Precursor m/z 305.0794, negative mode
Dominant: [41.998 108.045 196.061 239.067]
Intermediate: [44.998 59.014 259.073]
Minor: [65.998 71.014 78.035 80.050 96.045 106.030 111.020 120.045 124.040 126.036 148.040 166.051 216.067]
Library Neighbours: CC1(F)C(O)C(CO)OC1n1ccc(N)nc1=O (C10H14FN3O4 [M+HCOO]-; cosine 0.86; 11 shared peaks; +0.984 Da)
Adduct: [M+HCOO]-
Formula: C10H13FN2O5
Fragments: 239.067 C10H11N2O5-; 196.061 C9H10NO4-; 41.998 CNO-
Rdbe: 5
Smiles: CC1(F)C(O)C(CO)OC1n1ccc(=O)[nH]c1=O
Instrument: Orbitrap ID-X, MSn scans merged into one pseudo-MS2
Collision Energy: merged NCE 15/20/40/60
